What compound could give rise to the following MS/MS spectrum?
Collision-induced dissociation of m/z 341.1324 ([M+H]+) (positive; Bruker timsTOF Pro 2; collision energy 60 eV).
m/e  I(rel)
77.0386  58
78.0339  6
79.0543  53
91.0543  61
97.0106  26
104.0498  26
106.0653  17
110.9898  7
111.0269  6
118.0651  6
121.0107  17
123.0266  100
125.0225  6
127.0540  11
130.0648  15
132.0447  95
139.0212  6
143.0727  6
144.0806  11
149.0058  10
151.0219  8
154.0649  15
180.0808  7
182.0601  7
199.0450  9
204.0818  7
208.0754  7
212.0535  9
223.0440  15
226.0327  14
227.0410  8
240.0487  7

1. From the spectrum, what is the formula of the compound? C19H20N2O2S
2. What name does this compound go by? 3-cyclopropyl-N-{3-[(2-oxopyrrolidin-1-yl)methyl]phenyl}thiophene-2-carboxamide
3. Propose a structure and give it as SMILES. O=C(Nc1cccc(CN2CCCC2=O)c1)c1sccc1C1CC1
